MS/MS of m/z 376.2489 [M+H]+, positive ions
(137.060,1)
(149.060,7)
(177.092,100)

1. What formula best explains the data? C22H33NO4
2. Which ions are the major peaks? 177.092 C11H13O2+; 149.060 C9H9O2+
3. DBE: 7
4. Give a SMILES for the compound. CC(C)(C(=O)NCC1CCCOC1C(C)(C)C)c1ccc2c(c1)OCCO2
5. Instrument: Bruker timsTOF Pro 2
6. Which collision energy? 40 eV
7. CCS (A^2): 191.5
